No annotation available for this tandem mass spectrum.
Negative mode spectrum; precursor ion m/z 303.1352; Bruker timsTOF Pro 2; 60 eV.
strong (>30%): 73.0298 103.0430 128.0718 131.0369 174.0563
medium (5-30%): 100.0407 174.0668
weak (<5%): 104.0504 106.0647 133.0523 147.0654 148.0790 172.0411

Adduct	[M-H]-
Neutral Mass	304.1423
Precursor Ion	C16H19N2O4-
Fragments	174.0563 C10H8NO2-, 128.0718 C6H10NO2-, 103.0430 C7H5N-, 100.0407 C4H6NO2-, 73.0298 C3H5O2-
Formula	C16H20N2O4
Rdbe	8
Groups	carboxylic acid; amide; benzene ring
Smiles	CC(=O)Nc1ccc(CC(=O)N(C2CC2)C(C)C(=O)O)cc1
